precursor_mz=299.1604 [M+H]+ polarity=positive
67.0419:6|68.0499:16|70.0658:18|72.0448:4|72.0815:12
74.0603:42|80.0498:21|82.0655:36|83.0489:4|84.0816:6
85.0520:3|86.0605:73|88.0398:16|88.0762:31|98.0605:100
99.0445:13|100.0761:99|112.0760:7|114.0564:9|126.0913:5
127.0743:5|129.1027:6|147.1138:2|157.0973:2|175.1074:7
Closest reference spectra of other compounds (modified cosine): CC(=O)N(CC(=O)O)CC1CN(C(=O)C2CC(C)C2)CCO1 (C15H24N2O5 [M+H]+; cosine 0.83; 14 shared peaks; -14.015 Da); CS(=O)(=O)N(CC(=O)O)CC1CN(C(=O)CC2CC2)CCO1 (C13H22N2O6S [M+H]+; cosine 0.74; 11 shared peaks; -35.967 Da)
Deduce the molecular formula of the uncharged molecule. C14H22N2O5
Composition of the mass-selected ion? C14H23N2O5+
Identified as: 2-{N-[(4-cyclobutanecarbonylmorpholin-2-yl)methyl]acetamido}acetic acid
Inferred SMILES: CC(=O)N(CC(=O)O)CC1CN(C(=O)C2CCC2)CCO1
MS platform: Bruker timsTOF Pro 2
Which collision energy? 60 eV
CCS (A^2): 166.3
